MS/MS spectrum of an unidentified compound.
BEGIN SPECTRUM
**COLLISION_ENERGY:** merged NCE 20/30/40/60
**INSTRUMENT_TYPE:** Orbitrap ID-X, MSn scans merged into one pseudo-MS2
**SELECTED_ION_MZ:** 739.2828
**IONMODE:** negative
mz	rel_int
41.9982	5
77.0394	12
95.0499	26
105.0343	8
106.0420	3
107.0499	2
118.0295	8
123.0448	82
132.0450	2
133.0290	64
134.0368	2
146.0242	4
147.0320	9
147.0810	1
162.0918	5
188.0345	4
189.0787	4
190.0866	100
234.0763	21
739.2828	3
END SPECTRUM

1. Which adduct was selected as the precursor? [M-H]-
2. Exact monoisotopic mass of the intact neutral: 740.2914
3. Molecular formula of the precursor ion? C37H47N4O8S2-
4. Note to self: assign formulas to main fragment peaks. 190.0866 C11H12NO2-, 133.0290 C8H5O2-, 95.0499 C6H7O-
5. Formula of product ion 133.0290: C8H5O2-
6. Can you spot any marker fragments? 41.9982 = cyanate
7. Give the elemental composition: C37H48N4O8S2
8. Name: Odevixibat
9. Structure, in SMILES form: CCCCC1(CCCC)CN(c2ccccc2)c2cc(SC)c(OCC(=O)NC(C(=O)NC(CC)C(=O)O)c3ccc(O)cc3)cc2S(=O)(=O)N1
